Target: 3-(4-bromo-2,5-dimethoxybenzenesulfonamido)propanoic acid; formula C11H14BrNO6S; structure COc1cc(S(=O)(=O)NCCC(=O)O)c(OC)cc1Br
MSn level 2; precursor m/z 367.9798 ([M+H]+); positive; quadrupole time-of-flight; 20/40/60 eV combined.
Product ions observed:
78.0464 30
108.0572 41 C7H8O+
136.0521 21 C8H8O2+
154.9498 31 C6H4Br+
169.9365 18 C6H3BrO+
184.9601 23 C7H6BrO+
214.9709 38 C8H8BrO2+
230.9657 16
278.9328 100 C8H8BrO4S+
307.9591 97 C9H11BrNO4S+
CCS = 171.3
